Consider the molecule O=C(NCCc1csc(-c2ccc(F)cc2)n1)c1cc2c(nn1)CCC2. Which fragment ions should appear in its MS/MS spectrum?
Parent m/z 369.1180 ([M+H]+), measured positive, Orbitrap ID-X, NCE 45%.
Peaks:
strong (>30%): 206.0437 85.0106
medium (5-30%): 164.0821 176.0822 121.0761 249.0496
weak (<5%): 119.0605
